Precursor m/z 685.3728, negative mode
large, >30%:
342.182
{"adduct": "[2M-H]-", "formula": "C19H25N3O3", "instrument": "Bruker timsTOF Pro 2", "collision_energy": "20 eV", "ccs": "268.7"}
